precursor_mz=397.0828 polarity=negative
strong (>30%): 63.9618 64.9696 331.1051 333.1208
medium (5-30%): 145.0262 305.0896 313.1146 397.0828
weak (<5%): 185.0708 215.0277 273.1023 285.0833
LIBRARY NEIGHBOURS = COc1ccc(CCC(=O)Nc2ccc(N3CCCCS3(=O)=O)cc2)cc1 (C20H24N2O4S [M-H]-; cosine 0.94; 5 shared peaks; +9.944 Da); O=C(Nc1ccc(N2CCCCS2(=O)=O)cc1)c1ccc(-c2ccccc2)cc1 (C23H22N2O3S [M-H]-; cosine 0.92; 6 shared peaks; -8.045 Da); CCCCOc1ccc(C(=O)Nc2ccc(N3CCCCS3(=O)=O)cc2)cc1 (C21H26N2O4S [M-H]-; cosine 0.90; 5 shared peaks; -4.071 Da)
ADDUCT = [M-H]-
FORMULA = C18H17F3N2O3S
FRAGMENTS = 333.1208 C18H16F3N2O-; 331.1051 C18H14F3N2O-; 313.1146 C18H15F2N2O-; 305.0896 C16H12F3N2O-; 64.9696 HO2S-; 63.9618 O2S-
SMILES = O=C(Nc1ccc(N2CCCCS2(=O)=O)cc1)c1ccccc1C(F)(F)F
INSTRUMENT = Orbitrap ID-X
COLLISION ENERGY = NCE 30%
